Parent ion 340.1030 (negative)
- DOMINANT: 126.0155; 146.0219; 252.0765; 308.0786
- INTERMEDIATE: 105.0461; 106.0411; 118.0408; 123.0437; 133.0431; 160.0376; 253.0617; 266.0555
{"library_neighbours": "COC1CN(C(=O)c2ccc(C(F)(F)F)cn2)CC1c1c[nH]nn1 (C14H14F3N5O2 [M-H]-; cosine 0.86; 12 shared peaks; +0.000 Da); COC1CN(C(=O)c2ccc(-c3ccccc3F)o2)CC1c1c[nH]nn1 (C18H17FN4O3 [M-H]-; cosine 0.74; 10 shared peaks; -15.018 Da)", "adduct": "[M-H]-", "formula": "C14H14F3N5O2", "fragments": "308.0786 C13H9F3N5O-; 146.0219 C6H3F3N-; 126.0155 C6H2F2N-", "groups": "amide, methoxy, pyridine, pyrrolidine, trifluoromethyl", "smiles": "COC1CN(C(=O)c2cccc(C(F)(F)F)n2)CC1c1c[nH]nn1", "instrument": "Bruker timsTOF Pro 2", "collision_energy": "40 eV", "ccs": "175.5"}
